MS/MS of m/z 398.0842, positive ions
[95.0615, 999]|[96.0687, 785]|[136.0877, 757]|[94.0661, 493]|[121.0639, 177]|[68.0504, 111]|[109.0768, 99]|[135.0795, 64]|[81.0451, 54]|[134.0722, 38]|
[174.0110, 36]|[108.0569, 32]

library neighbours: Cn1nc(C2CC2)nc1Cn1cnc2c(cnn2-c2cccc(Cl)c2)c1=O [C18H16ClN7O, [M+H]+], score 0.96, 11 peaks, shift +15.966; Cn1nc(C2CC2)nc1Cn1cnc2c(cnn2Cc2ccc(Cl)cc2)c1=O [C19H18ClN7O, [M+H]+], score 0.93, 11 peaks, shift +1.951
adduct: [M+H]+
formula: C19H16ClN5OS
precursor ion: C19H17ClN5OS+
smiles: Cn1nc(C2CC2)nc1Cn1cnc2cc(-c3ccc(Cl)cc3)sc2c1=O
instrument: Bruker timsTOF Pro 2
collision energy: 60 eV
ccs: 200.3
